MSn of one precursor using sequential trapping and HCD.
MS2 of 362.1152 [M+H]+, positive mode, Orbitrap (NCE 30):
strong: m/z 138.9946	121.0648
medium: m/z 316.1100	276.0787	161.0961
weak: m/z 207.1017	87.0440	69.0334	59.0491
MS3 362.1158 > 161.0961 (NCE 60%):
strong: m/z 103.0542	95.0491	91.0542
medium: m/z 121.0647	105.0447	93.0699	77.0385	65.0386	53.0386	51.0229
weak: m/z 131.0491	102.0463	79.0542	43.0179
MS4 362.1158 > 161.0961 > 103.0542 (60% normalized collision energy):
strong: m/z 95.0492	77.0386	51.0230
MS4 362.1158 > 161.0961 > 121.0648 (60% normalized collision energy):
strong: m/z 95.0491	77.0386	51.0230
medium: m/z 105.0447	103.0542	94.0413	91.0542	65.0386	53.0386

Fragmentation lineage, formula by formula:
C19H21ClNO4+ -(C8H8ClNO3)-> C11H13O+ -(C3H6O)-> C8H7+
C19H21ClNO4+ -(C8H8ClNO3)-> C11H13O+ -(C3H4)-> C8H9O+
1. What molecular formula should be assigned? C19H20ClNO4
2. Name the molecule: bezafibrate
3. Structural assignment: c1cc(C(=O)NCCc2ccc(OC(C)(C)C(=O)O)cc2)ccc1Cl
